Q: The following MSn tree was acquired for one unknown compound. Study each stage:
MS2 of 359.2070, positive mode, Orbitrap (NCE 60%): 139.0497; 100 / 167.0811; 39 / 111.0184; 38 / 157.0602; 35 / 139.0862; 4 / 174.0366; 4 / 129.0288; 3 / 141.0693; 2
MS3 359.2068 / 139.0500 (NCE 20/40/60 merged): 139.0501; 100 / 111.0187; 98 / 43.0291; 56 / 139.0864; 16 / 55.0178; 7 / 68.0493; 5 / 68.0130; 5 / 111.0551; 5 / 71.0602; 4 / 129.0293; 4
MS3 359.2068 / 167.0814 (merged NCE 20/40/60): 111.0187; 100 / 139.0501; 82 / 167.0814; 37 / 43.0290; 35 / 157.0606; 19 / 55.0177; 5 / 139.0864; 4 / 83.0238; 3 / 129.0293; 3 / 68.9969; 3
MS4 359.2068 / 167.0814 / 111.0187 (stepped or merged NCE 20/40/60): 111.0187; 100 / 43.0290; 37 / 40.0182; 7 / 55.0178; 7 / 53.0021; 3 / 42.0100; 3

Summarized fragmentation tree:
C19H27N4O3+, minus C13H20N2O gives C6H7N2O2+
C19H27N4O3+, minus C11H16N2O gives C8H11N2O2+, minus C4H8 gives C4H3N2O2+
1. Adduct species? [M+H]+
2. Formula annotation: C19H26N4O3
3. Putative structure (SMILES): CCOc1nn(CC)cc1C(=O)N1CCN(c2ccccc2OC)CC1
